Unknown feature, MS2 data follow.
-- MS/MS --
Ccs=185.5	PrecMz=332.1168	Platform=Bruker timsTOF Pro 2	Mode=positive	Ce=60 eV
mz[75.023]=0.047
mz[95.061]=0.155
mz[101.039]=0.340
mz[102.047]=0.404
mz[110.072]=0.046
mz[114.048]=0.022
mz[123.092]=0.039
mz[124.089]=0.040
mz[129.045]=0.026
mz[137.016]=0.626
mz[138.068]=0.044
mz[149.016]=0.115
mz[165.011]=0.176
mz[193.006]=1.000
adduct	[M+H]+
neutral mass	331.1088
precursor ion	C17H19ClN3O2+
fragments	193.006 C10H6ClO2+, 165.011 C9H6ClO+, 137.016 C8H6Cl+, 102.047 C8H6+, 101.039 C8H5+
formula	C17H18ClN3O2
rdbe	10
groups	amide; benzene ring; furan; pyrazole; aryl chloride
smiles	CCn1nc(C)c(NC(=O)c2oc3c(Cl)cccc3c2C)c1C
